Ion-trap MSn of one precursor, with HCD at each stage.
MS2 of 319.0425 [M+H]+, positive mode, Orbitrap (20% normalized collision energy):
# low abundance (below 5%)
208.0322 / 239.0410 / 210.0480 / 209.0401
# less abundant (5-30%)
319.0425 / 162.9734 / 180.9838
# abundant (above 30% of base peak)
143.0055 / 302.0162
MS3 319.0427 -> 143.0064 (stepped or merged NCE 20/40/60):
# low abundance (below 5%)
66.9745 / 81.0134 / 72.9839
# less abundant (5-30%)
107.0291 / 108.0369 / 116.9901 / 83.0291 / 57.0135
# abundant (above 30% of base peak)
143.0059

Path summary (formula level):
C11H13ClFN4O2S+ -(C4H8N4O2S)-> C7H5ClF+
1. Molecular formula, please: C11H12ClFN4O2S
2. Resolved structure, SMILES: NS(=O)(=O)CCc1cn(Cc2ccc(F)c(Cl)c2)nn1
